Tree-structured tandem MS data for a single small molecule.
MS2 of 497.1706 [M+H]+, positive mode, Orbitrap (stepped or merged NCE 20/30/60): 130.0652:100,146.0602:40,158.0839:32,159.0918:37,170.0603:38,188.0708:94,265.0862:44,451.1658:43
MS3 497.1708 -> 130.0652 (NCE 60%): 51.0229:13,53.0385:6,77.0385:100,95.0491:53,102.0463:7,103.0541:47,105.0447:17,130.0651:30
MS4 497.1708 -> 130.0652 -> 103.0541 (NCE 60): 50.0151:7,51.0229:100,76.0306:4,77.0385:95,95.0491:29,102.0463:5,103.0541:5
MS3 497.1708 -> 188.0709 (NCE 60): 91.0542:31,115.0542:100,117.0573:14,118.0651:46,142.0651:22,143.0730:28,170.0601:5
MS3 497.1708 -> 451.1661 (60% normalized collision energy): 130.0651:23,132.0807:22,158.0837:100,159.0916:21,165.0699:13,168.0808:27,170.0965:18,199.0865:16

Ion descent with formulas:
C29H25N2O6+ -(C20H17NO6)-> C9H8N+ -(CHN)-> C8H7+
C29H25N2O6+ -(C18H15NO4)-> C11H10NO2+
C29H25N2O6+ -(CH2O2)-> C28H23N2O4+
formula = C29H24N2O6
smiles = CC(Oc1ccc2c(-c3ccccc3)cc(=O)oc2c1)C(=O)NC(Cc1c[nH]c2ccccc12)C(=O)O
name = EiM07-19711
